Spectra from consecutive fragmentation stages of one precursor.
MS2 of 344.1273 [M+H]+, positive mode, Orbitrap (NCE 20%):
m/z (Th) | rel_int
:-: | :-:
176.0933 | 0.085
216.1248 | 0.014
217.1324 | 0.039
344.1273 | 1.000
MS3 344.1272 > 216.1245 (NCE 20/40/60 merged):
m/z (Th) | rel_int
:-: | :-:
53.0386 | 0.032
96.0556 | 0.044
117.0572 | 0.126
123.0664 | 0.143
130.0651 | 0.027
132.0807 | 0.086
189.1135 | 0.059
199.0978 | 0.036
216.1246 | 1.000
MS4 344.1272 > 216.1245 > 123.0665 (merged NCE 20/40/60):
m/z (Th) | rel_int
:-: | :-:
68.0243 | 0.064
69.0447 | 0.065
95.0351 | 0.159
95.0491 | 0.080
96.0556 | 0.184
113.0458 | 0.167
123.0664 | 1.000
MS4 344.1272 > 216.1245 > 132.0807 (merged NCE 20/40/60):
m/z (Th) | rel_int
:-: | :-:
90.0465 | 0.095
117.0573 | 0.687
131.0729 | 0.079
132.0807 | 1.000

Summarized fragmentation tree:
C17H19ClN5O+ -(C6H5ClO)-> C11H14N5+ -(C2H4N4)-> C9H10N+
Formula	C17H18ClN5O
Smiles	CCc1cc(N2CCC(Oc3ccc(Cl)cc3)C2)n2ncnc2n1
Name	3-(4-chlorophenoxy)-1-{5-ethyl-[1,2,4]triazolo[1,5-a]pyrimidin-7-yl}pyrrolidine
